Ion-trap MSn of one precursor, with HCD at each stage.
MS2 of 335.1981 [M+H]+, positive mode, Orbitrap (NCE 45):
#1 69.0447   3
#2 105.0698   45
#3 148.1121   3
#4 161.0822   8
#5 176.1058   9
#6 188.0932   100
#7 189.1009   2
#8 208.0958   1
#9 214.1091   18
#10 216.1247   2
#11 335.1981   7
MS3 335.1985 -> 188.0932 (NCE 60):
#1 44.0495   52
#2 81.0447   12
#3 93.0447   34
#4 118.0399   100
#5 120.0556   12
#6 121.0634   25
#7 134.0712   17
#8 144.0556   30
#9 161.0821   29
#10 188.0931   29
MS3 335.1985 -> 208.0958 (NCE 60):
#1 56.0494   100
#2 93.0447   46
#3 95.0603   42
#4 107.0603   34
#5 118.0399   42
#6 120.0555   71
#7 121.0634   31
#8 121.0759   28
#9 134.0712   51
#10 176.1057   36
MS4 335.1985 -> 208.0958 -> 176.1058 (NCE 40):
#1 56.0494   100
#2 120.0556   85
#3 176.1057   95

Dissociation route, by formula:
C19H23N6+ -(C10H13N)-> C9H10N5+
- Write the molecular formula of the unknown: C19H22N6
- Proposed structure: n1(-c2cc(N3CCN(CCc4ccccc4)CC3)ncn2)ccnc1
